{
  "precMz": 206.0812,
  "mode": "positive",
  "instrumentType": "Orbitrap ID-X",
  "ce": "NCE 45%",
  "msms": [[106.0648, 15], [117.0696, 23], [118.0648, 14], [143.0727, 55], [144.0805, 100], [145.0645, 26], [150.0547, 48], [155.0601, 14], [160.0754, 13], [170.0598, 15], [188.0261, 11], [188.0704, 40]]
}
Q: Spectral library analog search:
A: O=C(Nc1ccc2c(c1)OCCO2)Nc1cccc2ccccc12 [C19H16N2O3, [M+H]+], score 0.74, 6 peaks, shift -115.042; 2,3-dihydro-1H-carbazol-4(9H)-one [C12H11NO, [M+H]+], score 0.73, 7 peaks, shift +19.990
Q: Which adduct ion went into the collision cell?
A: [M+H]+
Q: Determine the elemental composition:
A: C11H11NO3
Q: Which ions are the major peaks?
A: 150.0547 C8H8NO2+, 144.0805 C10H10N+, 143.0727 C10H9N+
Q: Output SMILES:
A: O=C1CCCc2cc(C(=O)O)ccc2N1
